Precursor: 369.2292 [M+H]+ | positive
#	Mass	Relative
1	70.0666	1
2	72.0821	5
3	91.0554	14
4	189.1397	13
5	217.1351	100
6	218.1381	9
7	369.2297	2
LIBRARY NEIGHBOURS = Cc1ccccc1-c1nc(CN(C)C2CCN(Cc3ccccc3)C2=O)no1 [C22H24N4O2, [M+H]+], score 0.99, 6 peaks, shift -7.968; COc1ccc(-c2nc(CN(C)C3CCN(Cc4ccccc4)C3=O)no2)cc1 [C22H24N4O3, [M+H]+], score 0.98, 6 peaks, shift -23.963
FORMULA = C21H28N4O2
RDBE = 10
SMILES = CN(Cc1noc(C2CCCCC2)n1)C1CCN(Cc2ccccc2)C1=O
INSTRUMENT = Bruker timsTOF Pro 2
COLLISION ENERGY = 20/40/60 eV combined
CCS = 192.8
